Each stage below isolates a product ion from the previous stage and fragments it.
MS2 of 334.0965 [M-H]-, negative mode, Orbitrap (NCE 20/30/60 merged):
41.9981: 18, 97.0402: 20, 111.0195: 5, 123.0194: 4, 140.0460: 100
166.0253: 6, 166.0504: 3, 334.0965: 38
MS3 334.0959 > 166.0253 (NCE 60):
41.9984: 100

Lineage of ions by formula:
C16H17ClN3O3- -(C10H13Cl)-> C6H4N3O3-
Q: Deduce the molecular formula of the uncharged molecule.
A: C16H18ClN3O3
Q: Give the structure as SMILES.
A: N(Cc1cc(=O)[nH]c(=O)[nH]1)C(=O)C(CCC)c1ccc(Cl)cc1
